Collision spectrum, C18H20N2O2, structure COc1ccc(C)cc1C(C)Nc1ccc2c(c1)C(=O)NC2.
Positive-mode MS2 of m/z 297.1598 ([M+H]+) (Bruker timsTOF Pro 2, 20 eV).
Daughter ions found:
Product m/z | int
---: | ---:
91.0539 | 52
134.0749 | 59
149.0712 | 125
149.0968 | 1000
175.0869 | 300
176.0816 | 34
CCS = 171.9
